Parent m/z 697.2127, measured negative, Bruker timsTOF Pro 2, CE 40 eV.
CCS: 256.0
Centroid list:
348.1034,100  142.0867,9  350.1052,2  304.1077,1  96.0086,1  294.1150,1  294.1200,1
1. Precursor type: [2M-H]-
2. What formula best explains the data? C16H19N3O4S
3. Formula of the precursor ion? C32H37N6O8S2-
4. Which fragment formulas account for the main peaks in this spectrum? 142.0867 C7H12NO2-
5. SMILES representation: C1CCCC(NC(=O)CCc2nc(-c3cccs3)no2)(C(=O)O)C1
